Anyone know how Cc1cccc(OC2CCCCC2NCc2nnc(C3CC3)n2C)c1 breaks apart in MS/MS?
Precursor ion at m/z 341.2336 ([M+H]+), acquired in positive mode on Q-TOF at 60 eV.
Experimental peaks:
136.0875	2	C7H10N3+
124.0874	100	C6H10N3+
121.0657	6	C8H9O+
119.0509	3	C8H7O+
98.0719	3	C4H8N3+
97.0765	2
91.0547	12	C7H7+
83.0615	4
82.0663	8	C5H8N+
81.0701	31	C6H9+
79.0552	14	C6H7+
77.0385	3	C6H5+
68.0492	5	C4H6N+
CCS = 267.3
